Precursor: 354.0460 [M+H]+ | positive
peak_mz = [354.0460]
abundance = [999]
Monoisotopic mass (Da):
353.0390
Anyone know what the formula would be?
C18H12ClN3OS
Which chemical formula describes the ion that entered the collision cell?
C18H13ClN3OS+
MS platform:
Orbitrap ID-X
Collision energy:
20% (normalized)
